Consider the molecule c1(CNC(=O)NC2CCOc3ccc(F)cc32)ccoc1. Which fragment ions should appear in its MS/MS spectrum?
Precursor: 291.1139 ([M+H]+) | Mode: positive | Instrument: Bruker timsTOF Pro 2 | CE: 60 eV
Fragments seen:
75.024 <3>
77.039 <54>
81.034 <9>
95.030 <8>
97.045 <7>
101.039 <3>
102.047 <3>
103.055 <100>
121.046 <3>
123.061 <28>
133.046 <5>
151.056 <5>
Collision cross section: 161.4
